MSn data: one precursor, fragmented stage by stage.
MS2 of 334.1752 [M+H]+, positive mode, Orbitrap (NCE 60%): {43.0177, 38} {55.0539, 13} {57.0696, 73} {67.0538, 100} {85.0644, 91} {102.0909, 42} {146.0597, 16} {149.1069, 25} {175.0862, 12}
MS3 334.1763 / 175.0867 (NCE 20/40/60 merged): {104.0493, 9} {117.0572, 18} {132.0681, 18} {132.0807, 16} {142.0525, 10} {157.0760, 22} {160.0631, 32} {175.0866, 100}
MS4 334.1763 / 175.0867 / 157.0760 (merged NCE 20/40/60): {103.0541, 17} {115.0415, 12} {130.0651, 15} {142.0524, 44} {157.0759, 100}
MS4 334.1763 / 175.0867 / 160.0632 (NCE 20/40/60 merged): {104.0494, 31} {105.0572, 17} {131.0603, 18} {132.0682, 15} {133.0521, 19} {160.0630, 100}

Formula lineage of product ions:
C17H24N3O4+, minus C7H13NO3 gives C10H11N2O+, minus H2O gives C10H9N2+
C17H24N3O4+, minus C7H13NO3 gives C10H11N2O+, minus CH3 gives C9H8N2O+
{"formula": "C17H23N3O4", "smiles": "COC(=O)N1CCc2ccc(NC(=O)NC3CCOCC3)cc2C1"}
